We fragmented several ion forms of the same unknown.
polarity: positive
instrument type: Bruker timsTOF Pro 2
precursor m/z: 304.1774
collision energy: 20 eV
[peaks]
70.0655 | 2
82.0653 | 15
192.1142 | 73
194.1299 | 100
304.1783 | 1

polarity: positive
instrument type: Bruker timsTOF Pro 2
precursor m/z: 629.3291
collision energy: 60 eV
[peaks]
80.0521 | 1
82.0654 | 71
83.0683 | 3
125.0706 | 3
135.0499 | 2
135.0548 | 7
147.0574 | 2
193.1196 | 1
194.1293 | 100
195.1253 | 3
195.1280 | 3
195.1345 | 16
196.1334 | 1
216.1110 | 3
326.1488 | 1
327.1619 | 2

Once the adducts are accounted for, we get 303.1701 from 304.1774 as [M+H]+, 303.1699 from 629.3291 as [2M+Na]+.
1. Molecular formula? C15H21N5O2
2. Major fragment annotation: from the [M+H]+ precursor, 194.1299 C10H16N3O+, 192.1142 C10H14N3O+, 82.0653 C5H8N+
3. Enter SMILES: CC(C)c1nnc(CN2CCCC2c2noc(C3CC3)n2)o1
